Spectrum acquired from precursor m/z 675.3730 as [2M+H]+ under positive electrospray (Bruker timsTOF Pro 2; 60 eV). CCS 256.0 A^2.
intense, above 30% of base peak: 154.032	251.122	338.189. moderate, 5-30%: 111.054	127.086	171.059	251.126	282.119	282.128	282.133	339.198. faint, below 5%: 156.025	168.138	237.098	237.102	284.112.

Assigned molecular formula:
C17H27N3O2S
State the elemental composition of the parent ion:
C34H55N6O4S2+
Can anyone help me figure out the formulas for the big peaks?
338.189 C17H28N3O2S+, 251.122 C13H19N2OS+, 154.032 C7H8NOS+
Proposed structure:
CCC1CN(C(=O)c2csc(C(C)C)n2)CC1N1CCOCC1
